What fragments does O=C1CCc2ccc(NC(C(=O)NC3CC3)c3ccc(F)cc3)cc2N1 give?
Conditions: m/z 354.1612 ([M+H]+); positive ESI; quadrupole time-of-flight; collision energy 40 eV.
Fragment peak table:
{{147.0609, 100%};{164.0874, 93%};{269.1088, 78%};{121.0452, 72%};{162.0788, 46%};{109.0455, 32%};{127.0549, 30%};{146.0543, 23%};{161.0713, 19%};{227.0983, 17%};{134.0840, 9%};{135.0583, 6%};{101.0393, 6%};{255.0933, 5%};{173.0714, 5%};{106.0658, 3%}}
CCS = 192.0
